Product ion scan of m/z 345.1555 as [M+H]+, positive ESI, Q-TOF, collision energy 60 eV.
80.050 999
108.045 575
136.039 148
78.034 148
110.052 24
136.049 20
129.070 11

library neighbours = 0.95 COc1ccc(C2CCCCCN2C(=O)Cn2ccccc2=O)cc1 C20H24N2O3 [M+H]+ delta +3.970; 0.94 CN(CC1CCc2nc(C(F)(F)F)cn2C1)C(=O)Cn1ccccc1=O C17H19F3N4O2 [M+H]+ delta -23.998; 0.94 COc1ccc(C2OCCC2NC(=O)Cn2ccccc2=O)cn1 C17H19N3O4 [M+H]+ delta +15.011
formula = C17H20N4O4
groups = amide; pyridine; morpholine
smiles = CC1CN(C(=O)Cn2ccccc2=O)CC(c2nc(C3CC3)no2)O1
